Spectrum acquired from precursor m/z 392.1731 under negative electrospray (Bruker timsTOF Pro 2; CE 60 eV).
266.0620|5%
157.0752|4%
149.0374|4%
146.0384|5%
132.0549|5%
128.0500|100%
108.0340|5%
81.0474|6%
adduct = [M-H]-
formula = C21H23N5O3
fragments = 157.0752 C10H9N2-; 149.0374 C7H5N2O2-; 132.0549 C7H6N3-; 128.0500 C9H6N-; 81.0474 C4H5N2-
smiles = c12ccccc1cc(CNC(=O)C1OCC(=O)N(CC)C1c1cnn(C)c1)cn2
